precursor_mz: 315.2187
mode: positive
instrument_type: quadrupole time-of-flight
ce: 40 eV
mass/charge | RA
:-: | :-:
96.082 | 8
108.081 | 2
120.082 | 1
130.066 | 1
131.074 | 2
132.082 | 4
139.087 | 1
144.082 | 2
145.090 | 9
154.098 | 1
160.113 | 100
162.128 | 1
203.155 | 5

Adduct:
[M+H]+
Formula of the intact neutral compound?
C18H26N4O
Canonical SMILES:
Cc1cccc(NC2CCN(Cc3nnc(C(C)C)o3)CC2)c1
Compound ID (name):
N-(3-methylphenyl)-1-{[5-(propan-2-yl)-1,3,4-oxadiazol-2-yl]methyl}piperidin-4-amine
